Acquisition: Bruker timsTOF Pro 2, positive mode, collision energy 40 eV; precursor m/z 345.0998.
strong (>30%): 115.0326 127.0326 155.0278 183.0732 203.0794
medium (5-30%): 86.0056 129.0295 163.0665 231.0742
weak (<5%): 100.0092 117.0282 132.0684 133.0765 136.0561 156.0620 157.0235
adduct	[M+H]+
neutral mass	344.0919
candidate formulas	C10H21ClN4O5S (+1.2 ppm), C14H15F3N4OS (+1.9 ppm), C10H14FN8O3P (+4.3 ppm), C8H17F5N4O3S (-4.7 ppm), C13H23ClF2N2S2 (-9.9 ppm); 92 CHNOPSFCl formulas within 10 ppm
formula	C14H15F3N4OS
precursor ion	C14H16F3N4OS+
groups	amide; pyrazole; thiazole; trifluoromethyl
smiles	C1CCCc2c1c(C(F)(F)F)nn2CC(=O)N(C)c1nccs1
